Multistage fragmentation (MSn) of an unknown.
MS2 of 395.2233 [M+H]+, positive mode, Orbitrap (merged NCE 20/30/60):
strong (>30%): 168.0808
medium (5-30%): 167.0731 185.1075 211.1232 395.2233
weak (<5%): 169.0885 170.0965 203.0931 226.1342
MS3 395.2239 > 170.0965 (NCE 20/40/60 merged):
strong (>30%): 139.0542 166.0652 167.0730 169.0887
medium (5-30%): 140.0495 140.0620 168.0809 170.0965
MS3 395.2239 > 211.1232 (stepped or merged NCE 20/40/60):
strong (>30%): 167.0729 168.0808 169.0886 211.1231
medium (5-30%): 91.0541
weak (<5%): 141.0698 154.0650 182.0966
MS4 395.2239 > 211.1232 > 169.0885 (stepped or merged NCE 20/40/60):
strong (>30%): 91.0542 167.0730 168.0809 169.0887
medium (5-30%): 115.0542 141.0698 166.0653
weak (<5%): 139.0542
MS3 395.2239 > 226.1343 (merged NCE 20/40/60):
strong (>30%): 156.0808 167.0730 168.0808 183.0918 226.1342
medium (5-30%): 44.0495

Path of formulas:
C26H27N4+ -(C14H15N3)-> C12H12N+
C26H27N4+ -(C12H12N2)-> C14H15N2+ -(C2H4N)-> C12H11N+
C26H27N4+ -(C12H11N)-> C14H16N3+
MolecularFormula: C26H26N4. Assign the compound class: Organoheterocyclic compounds > Pyridines and derivatives > Phenylpyridines. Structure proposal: c1ccc(-c2ccc(CNCCNCc3ccc(-c4ccccn4)cc3)cc2)nc1.
